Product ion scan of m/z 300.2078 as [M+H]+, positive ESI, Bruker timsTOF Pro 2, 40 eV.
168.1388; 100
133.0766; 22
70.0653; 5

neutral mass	299.1998
candidate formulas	C10H27ClFN7 (+1.6 ppm), C18H25N3O (+2.5 ppm), C8H26FN9S (-3.6 ppm), C15H29N3OS (-8.7 ppm); 11 CHNOPSFCl formulas within 10 ppm
formula	C18H25N3O
precursor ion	C18H26N3O+
fragments	168.1388 C10H18NO+; 133.0766 C8H9N2+; 70.0653 C4H8N+
diagnostic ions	70.0653 = pyrrolinium (proline/pyrrolidine immonium)
smiles	C=CCCC(O)CN1CCCC1c1nc2ccccc2n1C
name	1-[2-(1-methyl-1H-1,3-benzodiazol-2-yl)pyrrolidin-1-yl]hex-5-en-2-ol
